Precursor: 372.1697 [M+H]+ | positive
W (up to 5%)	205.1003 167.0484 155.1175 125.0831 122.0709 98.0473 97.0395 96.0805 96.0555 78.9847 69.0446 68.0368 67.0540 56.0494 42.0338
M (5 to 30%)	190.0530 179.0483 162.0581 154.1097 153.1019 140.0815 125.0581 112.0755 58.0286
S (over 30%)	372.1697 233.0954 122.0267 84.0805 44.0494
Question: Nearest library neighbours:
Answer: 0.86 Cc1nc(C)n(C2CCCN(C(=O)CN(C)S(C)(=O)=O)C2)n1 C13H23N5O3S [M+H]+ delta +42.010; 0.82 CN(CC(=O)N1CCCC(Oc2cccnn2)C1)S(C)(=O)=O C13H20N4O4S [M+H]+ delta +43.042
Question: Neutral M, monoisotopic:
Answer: 371.1627
Question: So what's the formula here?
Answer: C15H25N5O4S
Question: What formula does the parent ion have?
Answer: C15H26N5O4S+
Question: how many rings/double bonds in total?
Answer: 6
Question: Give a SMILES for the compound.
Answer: n1ccnc(OC2CCCN(C(=O)CN(C)S(C)(=O)=O)C2)c1N(C)C
Question: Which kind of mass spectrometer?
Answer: Orbitrap ID-X, MSn scans merged into one pseudo-MS2
Question: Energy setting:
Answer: merged NCE 20/30/40/60
